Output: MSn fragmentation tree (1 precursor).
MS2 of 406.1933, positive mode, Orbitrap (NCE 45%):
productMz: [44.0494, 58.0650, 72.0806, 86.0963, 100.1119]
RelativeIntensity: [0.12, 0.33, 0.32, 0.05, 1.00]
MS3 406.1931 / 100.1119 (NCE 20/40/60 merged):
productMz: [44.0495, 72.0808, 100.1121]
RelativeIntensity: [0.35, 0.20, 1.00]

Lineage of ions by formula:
C26H29ClNO+, minus C20H15ClO gives C6H14N+
Adduct	[M+H]+
Formula	C26H28ClNO
Smiles	O(CCN(CC)CC)c1ccc(C(=C(Cl)c2ccccc2)c2ccccc2)cc1
Name	Enclomiphene
